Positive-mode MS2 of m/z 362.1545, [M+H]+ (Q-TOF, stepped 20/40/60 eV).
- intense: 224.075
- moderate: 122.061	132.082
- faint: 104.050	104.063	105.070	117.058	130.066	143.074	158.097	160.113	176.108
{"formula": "C18H23N3O3S", "smiles": "Cc1cc(C)c(C(=O)NC(C)c2ccc(N3CCCS3(=O)=O)cc2)[nH]1"}
